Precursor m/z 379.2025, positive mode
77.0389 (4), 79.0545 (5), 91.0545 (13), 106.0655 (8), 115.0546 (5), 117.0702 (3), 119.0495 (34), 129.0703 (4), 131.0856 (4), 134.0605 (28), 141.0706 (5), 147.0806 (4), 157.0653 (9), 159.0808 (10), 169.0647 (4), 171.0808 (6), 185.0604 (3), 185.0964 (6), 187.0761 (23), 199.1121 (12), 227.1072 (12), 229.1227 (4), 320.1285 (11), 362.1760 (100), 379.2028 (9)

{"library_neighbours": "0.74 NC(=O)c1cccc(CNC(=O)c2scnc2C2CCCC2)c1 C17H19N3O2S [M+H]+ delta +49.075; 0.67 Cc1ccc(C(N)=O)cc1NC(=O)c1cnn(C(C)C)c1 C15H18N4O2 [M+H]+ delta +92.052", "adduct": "[M+H]+", "formula": "C23H26N2O3", "fragments": "362.1760 C23H24NO3+, 187.0761 C12H11O2+, 134.0605 C8H8NO+, 119.0495 C8H7O+, 91.0545 C7H7+", "groups": "amide, benzene ring", "smiles": "CC(C)c1ccc2c(c1)C1(CCO2)CC1C(=O)NCc1cccc(C(N)=O)c1", "instrument": "Bruker timsTOF Pro 2", "collision_energy": "20/40/60 eV combined", "ccs": "189.8"}
